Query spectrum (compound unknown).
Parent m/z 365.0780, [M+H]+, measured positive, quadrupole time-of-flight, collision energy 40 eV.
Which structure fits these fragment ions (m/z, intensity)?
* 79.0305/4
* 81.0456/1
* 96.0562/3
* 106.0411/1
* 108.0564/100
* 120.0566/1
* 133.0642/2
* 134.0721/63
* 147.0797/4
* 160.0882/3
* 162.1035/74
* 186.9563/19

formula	C16H18BrFN4
smiles	Fc1cc(Br)ccc1CNC1CCN(c2ncccn2)CC1
